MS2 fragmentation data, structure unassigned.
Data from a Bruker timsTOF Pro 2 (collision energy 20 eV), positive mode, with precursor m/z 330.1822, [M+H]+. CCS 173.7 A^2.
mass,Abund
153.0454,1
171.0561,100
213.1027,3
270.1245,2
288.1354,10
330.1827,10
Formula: C18H23N3O3
Identify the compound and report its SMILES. CC(C)OCC1CN(C(=O)c2ccccc2-c2cn[nH]c2)CCO1
